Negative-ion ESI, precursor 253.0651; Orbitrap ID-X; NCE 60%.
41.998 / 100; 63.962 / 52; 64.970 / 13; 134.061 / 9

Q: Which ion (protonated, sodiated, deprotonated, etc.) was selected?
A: [M-H]-
Q: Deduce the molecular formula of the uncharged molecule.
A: C11H14N2O3S
Q: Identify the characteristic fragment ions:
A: 41.998 = cyanate
Q: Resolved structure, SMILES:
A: Cc1ccc(S(=O)(=O)NC2CC2)cc1C(N)=O
